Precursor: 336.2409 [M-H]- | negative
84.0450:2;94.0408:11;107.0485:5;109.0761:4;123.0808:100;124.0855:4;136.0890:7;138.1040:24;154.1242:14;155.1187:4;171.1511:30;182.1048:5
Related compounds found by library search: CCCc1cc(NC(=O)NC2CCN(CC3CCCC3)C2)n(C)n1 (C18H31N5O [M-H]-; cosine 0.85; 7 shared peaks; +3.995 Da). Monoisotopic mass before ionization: 337.2478. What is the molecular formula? C17H31N5O2. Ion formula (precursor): C17H30N5O2-. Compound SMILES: C(C)(C)(C)CNC(=O)C(C)(C)NC(=O)Nc1cc(CCC)nn1C. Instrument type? Bruker timsTOF Pro 2. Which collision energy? 60 eV. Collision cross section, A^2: 193.3.
